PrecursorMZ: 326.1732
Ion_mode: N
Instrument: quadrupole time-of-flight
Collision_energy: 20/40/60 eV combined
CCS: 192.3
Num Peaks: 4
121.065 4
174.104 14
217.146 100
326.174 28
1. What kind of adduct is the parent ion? [M-H]-
2. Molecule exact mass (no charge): 327.1808
3. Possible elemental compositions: C16H21N7O (-0.9 ppm), C18H30ClNS (+5.3 ppm), C14H26N5O2P (-5.9 ppm); 29 CHNOPSFCl formulas within 10 ppm
4. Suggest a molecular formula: C16H21N7O
5. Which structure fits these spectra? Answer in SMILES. O=C(Cn1cncn1)N1CC(c2nc(C3CC3)n[nH]2)C(C2CC2)C1
